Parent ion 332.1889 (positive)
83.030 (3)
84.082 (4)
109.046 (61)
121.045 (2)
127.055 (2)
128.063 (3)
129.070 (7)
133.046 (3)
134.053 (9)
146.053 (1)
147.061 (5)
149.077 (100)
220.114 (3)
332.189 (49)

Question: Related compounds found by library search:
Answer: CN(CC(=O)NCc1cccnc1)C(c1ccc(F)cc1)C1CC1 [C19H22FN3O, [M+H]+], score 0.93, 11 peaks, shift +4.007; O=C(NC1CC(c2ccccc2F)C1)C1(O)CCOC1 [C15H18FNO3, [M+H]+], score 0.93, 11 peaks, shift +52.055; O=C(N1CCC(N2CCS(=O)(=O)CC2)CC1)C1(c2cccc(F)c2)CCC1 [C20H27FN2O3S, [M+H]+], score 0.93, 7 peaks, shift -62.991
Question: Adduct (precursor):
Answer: [M+H]+
Question: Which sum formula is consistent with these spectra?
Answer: C17H22FN5O
Question: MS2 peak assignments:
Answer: 149.077 C10H10F+; 147.061 C10H8F+; 134.053 C9H7F+; 129.070 C10H9+; 109.046 C7H6F+
Question: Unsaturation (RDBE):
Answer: 9
Question: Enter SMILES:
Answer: CC(C)c1nnnn1CC(=O)N(C)C(c1ccc(F)cc1)C1CC1
Question: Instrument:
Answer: Bruker timsTOF Pro 2
Question: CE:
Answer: stepped 20/40/60 eV
Question: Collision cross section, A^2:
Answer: 181.0
